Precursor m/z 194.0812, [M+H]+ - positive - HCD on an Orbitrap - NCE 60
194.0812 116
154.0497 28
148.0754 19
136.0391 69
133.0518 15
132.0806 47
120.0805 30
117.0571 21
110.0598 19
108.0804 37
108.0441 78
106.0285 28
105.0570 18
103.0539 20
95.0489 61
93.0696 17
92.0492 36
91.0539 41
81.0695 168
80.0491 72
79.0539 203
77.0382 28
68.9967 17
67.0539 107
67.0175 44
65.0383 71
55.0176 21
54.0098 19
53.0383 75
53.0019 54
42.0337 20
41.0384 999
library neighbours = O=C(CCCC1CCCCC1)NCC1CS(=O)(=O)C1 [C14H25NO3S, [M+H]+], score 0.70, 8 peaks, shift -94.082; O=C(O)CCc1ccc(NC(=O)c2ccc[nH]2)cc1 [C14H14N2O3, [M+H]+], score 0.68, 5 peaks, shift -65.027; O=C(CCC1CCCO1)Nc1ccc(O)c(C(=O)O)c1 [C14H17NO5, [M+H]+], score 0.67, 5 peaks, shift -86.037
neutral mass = 193.0739
candidate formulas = C10H11NO3 (+0.2 ppm), C8H13F2NS (+1.3 ppm), C5H12ClN5O (+4.6 ppm)
formula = C10H11NO3
smiles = Cc1cc(=O)c(C(=O)O)cn1C1CC1
